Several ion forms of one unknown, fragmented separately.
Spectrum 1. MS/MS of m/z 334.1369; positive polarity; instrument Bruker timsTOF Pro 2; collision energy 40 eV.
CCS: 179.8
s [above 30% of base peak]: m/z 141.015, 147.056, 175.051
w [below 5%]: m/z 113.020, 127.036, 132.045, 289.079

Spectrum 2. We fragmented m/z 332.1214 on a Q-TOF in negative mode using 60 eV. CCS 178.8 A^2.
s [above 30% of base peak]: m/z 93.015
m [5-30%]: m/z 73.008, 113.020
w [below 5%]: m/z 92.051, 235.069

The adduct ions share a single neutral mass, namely 333.1296 from 334.1369 as [M+H]+, 333.1287 from 332.1214 as [M-H]-.
{"formula": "C17H17F2N3O2", "fragments": "from the [M-H]- precursor, 113.020 C6H3F2-, 93.015 C6H2F-, 73.008 C6H-", "smiles": "CN(C)Cc1ccc(C(N)=O)cc1NC(=O)c1cc(F)ccc1F"}
